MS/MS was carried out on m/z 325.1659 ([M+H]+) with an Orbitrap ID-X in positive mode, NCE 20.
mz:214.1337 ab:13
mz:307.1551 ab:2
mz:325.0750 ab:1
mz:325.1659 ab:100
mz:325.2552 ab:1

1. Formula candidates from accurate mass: C18H20N4O2 (0.0 ppm), C11H20N10S (-2.1 ppm), C15H21FN4O3 (-3.5 ppm); 18 CHNOPSFCl formulas within 5 ppm
2. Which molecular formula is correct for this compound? C18H20N4O2
3. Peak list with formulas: 214.1337 C13H16N3+
4. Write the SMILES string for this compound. O=C1CCC(C(=O)N2CCC(c3ccc4cccnc4n3)CC2)N1
